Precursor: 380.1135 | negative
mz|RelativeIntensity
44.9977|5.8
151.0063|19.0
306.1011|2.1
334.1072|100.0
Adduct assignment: [M+HCOO]-
Theoretical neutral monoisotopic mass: 335.1149
Molecular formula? C15H18ClN5O2
Which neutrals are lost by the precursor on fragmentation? CH2O2 (formic acid from the adduct) to 334.1072
SMILES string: CC1(C)CC(NC(=O)c2ccc(-n3cnnn3)cc2Cl)CCO1
Best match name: 2-chloro-N-(2,2-dimethyloxan-4-yl)-4-(1H-1,2,3,4-tetrazol-1-yl)benzamide
Instrument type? Orbitrap ID-X
Energy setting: NCE 15
